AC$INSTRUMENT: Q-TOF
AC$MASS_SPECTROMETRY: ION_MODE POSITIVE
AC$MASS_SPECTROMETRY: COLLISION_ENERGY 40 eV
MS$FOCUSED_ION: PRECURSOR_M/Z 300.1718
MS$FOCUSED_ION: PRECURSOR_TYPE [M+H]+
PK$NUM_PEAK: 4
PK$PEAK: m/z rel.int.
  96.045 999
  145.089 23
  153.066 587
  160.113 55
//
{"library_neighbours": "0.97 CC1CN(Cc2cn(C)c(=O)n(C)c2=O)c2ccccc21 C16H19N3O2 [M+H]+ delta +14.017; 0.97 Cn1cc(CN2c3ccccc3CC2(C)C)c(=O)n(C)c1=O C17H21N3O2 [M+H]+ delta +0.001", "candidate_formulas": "C11H27Cl2N5 (+0.6 ppm), C17H21N3O2 (+3.8 ppm), C12H22ClN7 (+6.7 ppm); 22 CHNOPSFCl formulas within 10 ppm", "formula": "C17H21N3O2", "precursor_ion": "C17H22N3O2+", "fragments": "160.113 C11H14N+; 153.066 C7H9N2O2+", "smiles": "CC1CCN(Cc2cn(C)c(=O)n(C)c2=O)c2ccccc21", "name": "1,3-dimethyl-5-[(4-methyl-1,2,3,4-tetrahydroquinolin-1-yl)methyl]-1,2,3,4-tetrahydropyrimidine-2,4-dione"}
